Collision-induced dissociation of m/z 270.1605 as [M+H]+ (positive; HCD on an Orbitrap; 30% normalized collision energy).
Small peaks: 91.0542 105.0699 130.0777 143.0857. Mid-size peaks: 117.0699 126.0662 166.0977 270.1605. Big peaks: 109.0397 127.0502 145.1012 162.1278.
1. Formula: C16H19N3O
2. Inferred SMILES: CCC1Cc2ccccc2CN1C(=O)c1cc(C)[nH]n1
